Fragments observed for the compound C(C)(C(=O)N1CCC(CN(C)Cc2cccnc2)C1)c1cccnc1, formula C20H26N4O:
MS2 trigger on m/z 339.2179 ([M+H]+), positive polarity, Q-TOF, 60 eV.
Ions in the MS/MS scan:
strong (>30%): 92.0499 94.0653 106.0657
medium (5-30%): 65.0402 77.0393 78.0347 79.0551 80.0507 82.0665 84.0819 93.0577 108.0812 134.0607 163.0882
weak (<5%): 67.0550 79.0427 203.1176
CCS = 256.8
